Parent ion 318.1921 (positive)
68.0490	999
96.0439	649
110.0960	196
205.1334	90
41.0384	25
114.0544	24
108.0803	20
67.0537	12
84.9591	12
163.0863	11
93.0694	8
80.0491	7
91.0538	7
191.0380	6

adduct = [M+H]+
formula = C16H23N5O2
fragments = 205.1334 C12H17N2O+; 110.0960 C7H12N+; 96.0439 C5H6NO+; 68.0490 C4H6N+
smiles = COCc1cn(C2CC3CCC(C2)N3Cc2coc(C)n2)nn1
instrument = Orbitrap ID-X
collision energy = NCE 60
